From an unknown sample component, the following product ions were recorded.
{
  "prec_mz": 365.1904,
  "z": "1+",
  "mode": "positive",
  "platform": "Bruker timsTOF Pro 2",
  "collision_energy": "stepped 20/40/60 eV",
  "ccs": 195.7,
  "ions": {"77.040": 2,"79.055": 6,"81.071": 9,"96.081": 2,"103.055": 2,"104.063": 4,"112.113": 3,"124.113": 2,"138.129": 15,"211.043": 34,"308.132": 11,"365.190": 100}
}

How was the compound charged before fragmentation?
[M+H]+
Which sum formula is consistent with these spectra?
C19H28N2O3S
Q: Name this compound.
N-[(1-cyclopropylpiperidin-2-yl)methyl]-4-ethyl-3-methanesulfonylbenzamide
What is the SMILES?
C1CCCC(CNC(=O)c2ccc(CC)c(S(C)(=O)=O)c2)N1C1CC1
